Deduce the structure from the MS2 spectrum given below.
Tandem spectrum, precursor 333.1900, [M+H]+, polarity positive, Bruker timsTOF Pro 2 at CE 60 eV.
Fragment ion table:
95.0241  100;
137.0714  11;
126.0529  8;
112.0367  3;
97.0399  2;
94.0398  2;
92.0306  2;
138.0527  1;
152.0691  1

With [M+H]+ as the ion type, we get M = 333.1900 - 1.0073 = 332.1827.
Elemental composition C15H23F3N4O (+1.0 ppm, RDBE 5), picked from 30 formulas within 10 ppm.
So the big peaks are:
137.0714 C7H9N2O+, loss of C8H15F3N2
126.0529 C4H7F3N+, loss of C11H17N3O
95.0241 C4H3N2O+, loss of C11H21F3N2
Fragment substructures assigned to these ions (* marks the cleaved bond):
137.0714 *C(=O)c1ccn(C(C)C)n1
95.0241 *C(=O)c1ccn(*)n1
We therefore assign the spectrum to CC(C)n1ccc(C(=O)NCC2CCCN(CC(F)(F)F)C2)n1, a compound of formula C15H23F3N4O.
